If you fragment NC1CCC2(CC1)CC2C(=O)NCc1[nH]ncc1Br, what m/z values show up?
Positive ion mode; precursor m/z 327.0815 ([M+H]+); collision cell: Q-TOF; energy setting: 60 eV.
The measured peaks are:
- 158.9556	100 = C4H4BrN2+
- 91.0550	56 = C7H7+
- 79.0550	54 = C6H7+
- 77.0392	31 = C6H5+
- 93.0704	21 = C7H9+
- 82.0658	19 = C5H8N+
- 115.0546	18 = C9H7+
- 117.0705	12 = C9H9+
- 110.0603	10 = C6H8NO+
- 105.0708	9 = C8H9+
- 107.0861	8 = C8H11+
- 131.9446	8
- 135.0806	7 = C9H11O+
- 108.0814	6 = C7H10N+
- 80.0376	6 = C4H4N2+
CCS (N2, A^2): 171.6
